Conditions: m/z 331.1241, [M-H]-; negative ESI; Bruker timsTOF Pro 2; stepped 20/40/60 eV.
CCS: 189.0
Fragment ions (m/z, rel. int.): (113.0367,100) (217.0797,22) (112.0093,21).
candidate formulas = C10H26Cl2N6S (-0.9 ppm), C16H20N4O2S (+2.0 ppm), C17H21N2O3P (+7.2 ppm); 64 CHNOPSFCl formulas within 10 ppm
formula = C16H20N4O2S
smiles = CNC(=O)CNC(=O)Nc1nc(C)c(Cc2cccc(C)c2)s1
